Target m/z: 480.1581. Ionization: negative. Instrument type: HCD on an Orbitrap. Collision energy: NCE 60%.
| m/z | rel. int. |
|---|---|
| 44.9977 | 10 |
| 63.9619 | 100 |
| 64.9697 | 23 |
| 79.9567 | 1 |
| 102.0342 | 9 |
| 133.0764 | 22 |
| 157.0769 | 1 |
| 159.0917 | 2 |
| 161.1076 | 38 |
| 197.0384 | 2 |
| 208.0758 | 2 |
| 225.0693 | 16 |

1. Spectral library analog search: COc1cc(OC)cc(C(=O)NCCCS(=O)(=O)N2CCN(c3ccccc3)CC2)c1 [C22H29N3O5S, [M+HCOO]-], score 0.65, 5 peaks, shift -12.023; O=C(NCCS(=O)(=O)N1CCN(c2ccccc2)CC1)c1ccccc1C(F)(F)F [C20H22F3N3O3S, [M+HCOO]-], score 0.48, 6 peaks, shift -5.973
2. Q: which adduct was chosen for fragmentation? [M+HCOO]-
3. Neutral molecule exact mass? 435.1617
4. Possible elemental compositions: C22H27FNO5P (-2.7 ppm), C13H31Cl2N7O3S (+2.9 ppm), C24H25N3O3S (-4.1 ppm); 93 CHNOPSFCl formulas within 5 ppm
5. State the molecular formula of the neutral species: C24H25N3O3S
6. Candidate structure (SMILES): c1cccc(C(NC(=O)Nc2cc(N3CCCS3(=O)=O)ccc2C)c2ccccc2)c1
